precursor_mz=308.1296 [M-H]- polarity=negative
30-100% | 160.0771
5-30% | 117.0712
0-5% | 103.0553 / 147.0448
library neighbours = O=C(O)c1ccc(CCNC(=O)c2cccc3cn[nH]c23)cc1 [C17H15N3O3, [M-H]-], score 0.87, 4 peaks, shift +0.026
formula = C19H19NO3
fragments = 160.0771 C10H10NO-; 117.0712 C9H9-
smiles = O=C(O)CC(NC(=O)c1cccc2c1CCC2)c1ccccc1
instrument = Bruker timsTOF Pro 2
collision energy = 40 eV
ccs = 181.9
